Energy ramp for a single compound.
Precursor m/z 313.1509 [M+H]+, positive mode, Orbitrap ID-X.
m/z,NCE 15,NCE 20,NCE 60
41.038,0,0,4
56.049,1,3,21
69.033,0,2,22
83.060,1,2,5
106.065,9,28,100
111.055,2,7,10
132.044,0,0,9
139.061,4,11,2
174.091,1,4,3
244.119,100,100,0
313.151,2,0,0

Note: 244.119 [C12H14N5O+] is the top peak at low CE, replaced by 106.065 [C7H8N+] once the energy is high.
fragments: 244.119 C12H14N5O+; 139.061 C5H7N4O+; 106.065 C7H8N+; 69.033 C4H5O+; 56.049 C3H6N+
formula: C14H16N8O
smiles: O=C(CCCn1cnnn1)Nc1ccc(Cn2cncn2)cc1
